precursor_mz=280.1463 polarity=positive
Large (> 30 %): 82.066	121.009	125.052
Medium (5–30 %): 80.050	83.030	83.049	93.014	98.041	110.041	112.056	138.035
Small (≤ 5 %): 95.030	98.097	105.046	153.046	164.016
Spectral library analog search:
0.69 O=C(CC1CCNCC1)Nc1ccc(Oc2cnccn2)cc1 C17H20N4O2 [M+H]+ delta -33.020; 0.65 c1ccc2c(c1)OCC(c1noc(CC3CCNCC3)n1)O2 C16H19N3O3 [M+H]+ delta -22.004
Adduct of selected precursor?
[M+H]+
Molecular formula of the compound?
C14H18FN3O2
What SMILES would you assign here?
NC(=O)c1ccc(NC(=O)CC2CCNCC2)cc1F
Which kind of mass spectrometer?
Bruker timsTOF Pro 2
Collision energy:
60 eV
CCS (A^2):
173.2
